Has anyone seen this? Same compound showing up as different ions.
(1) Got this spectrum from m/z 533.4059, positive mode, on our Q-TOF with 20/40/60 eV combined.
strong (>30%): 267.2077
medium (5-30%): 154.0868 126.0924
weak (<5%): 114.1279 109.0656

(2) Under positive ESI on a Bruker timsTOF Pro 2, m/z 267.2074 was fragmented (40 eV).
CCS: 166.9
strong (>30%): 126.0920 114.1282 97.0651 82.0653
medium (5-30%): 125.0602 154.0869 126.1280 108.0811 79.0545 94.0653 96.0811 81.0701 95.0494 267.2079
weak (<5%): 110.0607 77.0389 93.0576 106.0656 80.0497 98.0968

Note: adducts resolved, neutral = 266.1993 from 533.4059 as [2M+H]+; 266.2001 from 267.2074 as [M+H]+.
What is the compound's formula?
C15H26N2O2
For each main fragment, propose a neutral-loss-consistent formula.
from the [M+H]+ precursor, 126.0920 C7H12NO+; 125.0602 C7H9O2+; 114.1282 C7H16N+; 97.0651 C6H9O+; 82.0653 C5H8N+
Structure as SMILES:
CC1(C)CCN(C(=O)C23CNCC2CCOC3)CC1
